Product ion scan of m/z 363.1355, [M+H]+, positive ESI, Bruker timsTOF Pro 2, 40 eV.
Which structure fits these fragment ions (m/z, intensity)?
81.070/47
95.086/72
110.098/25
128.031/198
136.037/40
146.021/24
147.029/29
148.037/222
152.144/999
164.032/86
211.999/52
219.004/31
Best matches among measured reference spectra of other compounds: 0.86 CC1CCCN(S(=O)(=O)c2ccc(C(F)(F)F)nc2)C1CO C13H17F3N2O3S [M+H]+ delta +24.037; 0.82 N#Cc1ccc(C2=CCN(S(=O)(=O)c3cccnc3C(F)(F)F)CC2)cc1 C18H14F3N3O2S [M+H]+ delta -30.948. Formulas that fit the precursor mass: C9H21F3N8S2 (-0.1 ppm), C16H21F3N2O2S (+1.8 ppm), C10H26N4O6S2 (-3.2 ppm), C11H24F2N4O3S2 (+6.7 ppm), C17H20FN4O2P (-7.1 ppm); 109 CHNOPSFCl formulas within 10 ppm. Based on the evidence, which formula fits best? C16H21F3N2O2S. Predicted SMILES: O=S(=O)(c1cccnc1C(F)(F)F)N1CCCC2(CCCCC2)C1.
